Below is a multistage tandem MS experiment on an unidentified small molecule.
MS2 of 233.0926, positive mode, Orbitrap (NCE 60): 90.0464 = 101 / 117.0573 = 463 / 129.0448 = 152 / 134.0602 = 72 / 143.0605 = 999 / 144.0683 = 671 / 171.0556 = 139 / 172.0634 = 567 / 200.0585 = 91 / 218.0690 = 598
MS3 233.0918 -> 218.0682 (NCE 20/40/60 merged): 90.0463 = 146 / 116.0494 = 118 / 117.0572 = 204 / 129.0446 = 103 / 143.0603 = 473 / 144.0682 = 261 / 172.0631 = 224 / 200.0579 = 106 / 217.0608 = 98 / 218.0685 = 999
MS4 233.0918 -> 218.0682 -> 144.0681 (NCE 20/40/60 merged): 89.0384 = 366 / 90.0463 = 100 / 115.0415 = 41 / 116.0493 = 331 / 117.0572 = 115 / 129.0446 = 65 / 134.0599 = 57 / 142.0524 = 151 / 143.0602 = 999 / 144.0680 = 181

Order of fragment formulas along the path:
C12H13N2O3+ -(CH3)-> C11H10N2O3+ -(C2H2O3)-> C9H8N2+
Question: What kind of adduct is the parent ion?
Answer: [M+H]+
Question: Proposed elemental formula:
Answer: C12H12N2O3
Question: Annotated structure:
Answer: COc1ccc(C)cc1-n1cnc(C(=O)O)c1
